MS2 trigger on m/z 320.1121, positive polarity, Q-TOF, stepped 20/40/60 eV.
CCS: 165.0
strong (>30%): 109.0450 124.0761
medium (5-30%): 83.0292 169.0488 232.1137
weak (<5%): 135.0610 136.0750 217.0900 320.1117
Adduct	[M+H]+
Candidate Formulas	C15H12F3N5 (+1.1 ppm), C17H18FNO2S (+1.9 ppm), C10H22ClNO8 (+4.5 ppm), C9H17N7O4S (-4.5 ppm); 54 CHNOPSFCl formulas within 10 ppm
Formula	C17H18FNO2S
Precursor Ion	C17H19FNO2S+
Fragments	169.0488 C9H10FS+; 124.0761 C7H10NO+; 109.0450 C7H6F+
Smiles	COc1ccccc1NC(=O)C(C)SCc1ccccc1F
